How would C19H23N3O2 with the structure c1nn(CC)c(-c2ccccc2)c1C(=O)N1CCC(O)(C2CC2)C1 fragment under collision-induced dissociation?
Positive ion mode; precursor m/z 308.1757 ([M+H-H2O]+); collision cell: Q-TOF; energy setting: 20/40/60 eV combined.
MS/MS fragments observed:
<pre>
199.087 100
171.056 84
308.176 62
144.045 25
116.050 14
77.039 8
130.030 4
115.055 3
128.050 3
91.055 3
104.048 3
</pre>
Collision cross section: 175.1
